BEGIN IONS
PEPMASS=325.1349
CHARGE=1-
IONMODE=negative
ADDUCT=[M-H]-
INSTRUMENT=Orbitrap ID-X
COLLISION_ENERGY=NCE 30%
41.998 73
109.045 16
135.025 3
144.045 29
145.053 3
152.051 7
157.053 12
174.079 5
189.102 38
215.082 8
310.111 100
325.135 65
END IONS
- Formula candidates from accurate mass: C15H28Cl2O3 (+1.9 ppm), C19H19FN2O2 (-2.7 ppm), C21H23ClO (-4.8 ppm); 24 CHNOPSFCl formulas within 5 ppm
- Molecular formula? C19H19FN2O2
- For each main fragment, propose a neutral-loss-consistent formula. 310.111 C18H15FN2O2-; 215.082 C12H11N2O2-; 189.102 C11H13N2O-; 174.079 C10H10N2O-; 157.053 C10H7NO-; 144.045 C9H6NO-; 109.045 C7H6F-; 41.998 CNO-
- Neutral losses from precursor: CH3 (a methyl radical) to 310.111
- Canonical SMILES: COc1ccc2[nH]cc(CCNC(=O)Cc3ccc(F)cc3)c2c1
